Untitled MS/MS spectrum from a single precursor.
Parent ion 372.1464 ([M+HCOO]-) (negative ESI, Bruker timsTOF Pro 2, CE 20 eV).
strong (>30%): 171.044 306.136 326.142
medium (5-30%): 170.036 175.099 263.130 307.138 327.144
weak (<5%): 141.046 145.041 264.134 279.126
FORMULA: C17H18FN5O
SMILES: CN(C)c1ncccc1CNC(=O)NCc1ccc(C#N)cc1F
NAME: 1-[(4-cyano-2-fluorophenyl)methyl]-3-{[2-(dimethylamino)pyridin-3-yl]methyl}urea
